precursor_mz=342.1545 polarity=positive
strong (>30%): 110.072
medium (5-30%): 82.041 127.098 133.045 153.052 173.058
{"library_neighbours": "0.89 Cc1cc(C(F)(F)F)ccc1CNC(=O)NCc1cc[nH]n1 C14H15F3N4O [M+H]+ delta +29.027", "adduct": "[M+H]+", "neutral_mass": "341.1463", "formula": "C15H18F3N5O", "fragments": "173.058 C9H8F3+, 153.052 C9H7F2+, 133.045 C9H6F+, 127.098 C5H11N4+", "smiles": "CCn1ncc(CNC(=O)NC(C)c2ccccc2C(F)(F)F)n1", "instrument": "Bruker timsTOF Pro 2", "collision_energy": "stepped 20/40/60 eV", "ccs": "173.7"}
